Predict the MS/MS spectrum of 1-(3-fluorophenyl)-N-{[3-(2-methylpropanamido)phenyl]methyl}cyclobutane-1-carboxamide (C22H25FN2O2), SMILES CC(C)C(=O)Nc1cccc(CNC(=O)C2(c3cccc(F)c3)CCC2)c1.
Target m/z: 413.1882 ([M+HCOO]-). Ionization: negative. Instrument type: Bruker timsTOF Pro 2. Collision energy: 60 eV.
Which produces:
{"x": [101.0400,119.0621,121.0455,147.0567,162.0920,189.1035,217.0992,339.1512], "i": [175,76,999,330,112,232,828,89], "ann": ["C8H5-","","C8H6F-","C8H7N2O-","C10H12NO-","C11H13N2O-","","C20H20FN2O2-"]}
CCS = 200.2
